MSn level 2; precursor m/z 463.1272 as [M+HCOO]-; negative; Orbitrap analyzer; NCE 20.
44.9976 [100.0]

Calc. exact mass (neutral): 418.1286
Molecular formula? C17H21F3N4O3S
Rings/DBs: 8
2D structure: Cn1c(C2CCN(S(C)(=O)=O)CC2)nn(Cc2cccc(C(F)(F)F)c2)c1=O
